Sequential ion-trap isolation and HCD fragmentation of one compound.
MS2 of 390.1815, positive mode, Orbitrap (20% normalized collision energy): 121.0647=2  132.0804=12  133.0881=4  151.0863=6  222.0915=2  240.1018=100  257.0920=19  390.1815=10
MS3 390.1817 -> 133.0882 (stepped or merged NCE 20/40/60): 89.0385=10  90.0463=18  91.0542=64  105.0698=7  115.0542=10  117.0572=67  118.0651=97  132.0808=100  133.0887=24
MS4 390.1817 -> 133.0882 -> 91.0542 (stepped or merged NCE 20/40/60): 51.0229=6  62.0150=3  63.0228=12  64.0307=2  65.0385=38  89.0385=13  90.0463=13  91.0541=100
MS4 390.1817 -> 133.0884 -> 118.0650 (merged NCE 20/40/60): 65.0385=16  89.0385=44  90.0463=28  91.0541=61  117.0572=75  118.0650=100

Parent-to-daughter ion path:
C23H24N3O3+ -(C14H13N2O3)-> C9H11N+ -(C2H4N)-> C7H7+
C23H24N3O3+ -(C14H13N2O3)-> C9H11N+ -(CH3)-> C8H8N+
How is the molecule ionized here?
[M+H]+
Deduce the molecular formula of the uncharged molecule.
C23H23N3O3
Tentative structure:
N(C(=O)c1ccoc1CN1c2ccccc2CC1C)c1ccc(NC(C)=O)cc1
